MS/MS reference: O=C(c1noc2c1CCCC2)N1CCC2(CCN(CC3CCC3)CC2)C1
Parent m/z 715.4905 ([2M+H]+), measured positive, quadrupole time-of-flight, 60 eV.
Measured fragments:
# > 30 %
358.2497 [C21H32N3O2+]
# 5–30 %
167.1195 [C9H15N2O+]
# ≤ 5 %
125.1207 [C8H15N+], 235.1812 [C14H23N2O+], 290.1893
CCS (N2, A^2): 290.8
